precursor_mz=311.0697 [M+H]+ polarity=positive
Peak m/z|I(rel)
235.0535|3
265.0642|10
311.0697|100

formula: C13H14N2O5S
precursor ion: C13H15N2O5S+
fragments: 265.0642 C12H13N2O3S+; 235.0535 C11H11N2O2S+
smiles: Cc1ccc(S(=O)(=O)NCC(O)C(=O)O)c2cccnc12
instrument: Orbitrap ID-X
collision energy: NCE 20
